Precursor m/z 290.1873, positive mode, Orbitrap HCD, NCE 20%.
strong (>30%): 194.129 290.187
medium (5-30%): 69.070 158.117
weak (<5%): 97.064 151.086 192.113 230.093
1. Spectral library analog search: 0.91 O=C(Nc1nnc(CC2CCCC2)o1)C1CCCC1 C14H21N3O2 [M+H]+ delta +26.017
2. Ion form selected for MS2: [M+H]+
3. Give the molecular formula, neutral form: C16H23N3O2
4. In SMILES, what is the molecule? c1cc(OC)cnc1N1CCN(C(=O)C2CCCC2)CC1
